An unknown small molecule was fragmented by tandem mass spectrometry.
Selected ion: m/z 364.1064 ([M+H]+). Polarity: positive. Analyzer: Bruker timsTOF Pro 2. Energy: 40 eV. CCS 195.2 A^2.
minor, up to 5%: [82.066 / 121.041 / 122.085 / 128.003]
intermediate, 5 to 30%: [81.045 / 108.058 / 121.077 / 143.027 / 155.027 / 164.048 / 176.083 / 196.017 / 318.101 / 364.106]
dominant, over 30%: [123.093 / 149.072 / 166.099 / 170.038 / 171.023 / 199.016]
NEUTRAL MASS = 363.0986
PRECURSOR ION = C17H19ClN3O4+
FRAGMENTS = 318.101 C16H17ClN3O2+, 199.016 C9H8ClO3+, 196.017 C9H7ClNO2+, 170.038 C8H9ClNO+, 155.027 C8H8ClO+, 143.027 C7H8ClO+, 123.093 C7H11N2+, 81.045 C4H5N2+
NEUTRAL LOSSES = CH2O2 (formic acid (or H2O + CO)) to 318.101
FORMULA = C17H18ClN3O4
RDBE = 10
GROUPS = carboxylic acid, amide, methoxy, benzene ring, pyrazole, aryl chloride
SMILES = c1(OC)ccc(C(NC(=O)c2cnn3c2CCCC3)C(=O)O)cc1Cl
